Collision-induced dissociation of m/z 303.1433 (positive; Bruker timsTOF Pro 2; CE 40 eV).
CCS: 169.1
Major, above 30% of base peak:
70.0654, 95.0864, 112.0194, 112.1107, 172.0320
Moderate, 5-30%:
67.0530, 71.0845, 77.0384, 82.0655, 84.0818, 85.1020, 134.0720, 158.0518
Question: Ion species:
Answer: [M+H-H2O]+
Question: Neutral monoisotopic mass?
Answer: 320.1460
Question: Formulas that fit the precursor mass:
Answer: C13H19F3N4O2 (+1.8 ppm), C17H27Cl2F (-2.5 ppm), C8H20ClF3N8 (+4.5 ppm), C15H20N4O4 (-5.8 ppm), C18H24O3S (+6.2 ppm); 34 CHNOPSFCl formulas within 10 ppm
Question: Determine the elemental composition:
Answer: C13H19F3N4O2
Question: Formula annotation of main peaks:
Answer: 172.0320 C6H4F2N3O+; 158.0518 C6H6F2N3+; 112.1107 C7H14N+; 95.0864 C7H11+; 70.0654 C4H8N+
Question: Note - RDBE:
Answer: 5
Question: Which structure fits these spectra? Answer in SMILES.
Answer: Cn1cc(NC(=O)N(CC(C)(C)O)C2CC2)c(C(F)(F)F)n1
Question: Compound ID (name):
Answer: 3-cyclopropyl-3-(2-hydroxy-2-methylpropyl)-1-[1-methyl-3-(trifluoromethyl)-1H-pyrazol-4-yl]urea
